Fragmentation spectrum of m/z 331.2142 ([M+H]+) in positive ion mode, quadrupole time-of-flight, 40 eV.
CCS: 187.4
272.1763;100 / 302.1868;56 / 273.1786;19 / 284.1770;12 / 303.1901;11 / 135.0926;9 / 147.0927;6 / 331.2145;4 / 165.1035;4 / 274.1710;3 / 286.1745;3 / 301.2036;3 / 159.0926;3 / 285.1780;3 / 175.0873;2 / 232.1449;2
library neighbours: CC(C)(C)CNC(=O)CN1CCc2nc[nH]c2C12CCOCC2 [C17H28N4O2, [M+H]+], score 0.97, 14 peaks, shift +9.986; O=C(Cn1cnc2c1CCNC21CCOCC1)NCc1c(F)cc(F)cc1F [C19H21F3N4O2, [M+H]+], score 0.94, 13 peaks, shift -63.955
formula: C18H26N4O2
precursor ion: C18H27N4O2+
smiles: O=C(Cn1cnc2c1CCNC21CCOCC1)NCC1CC=CC1
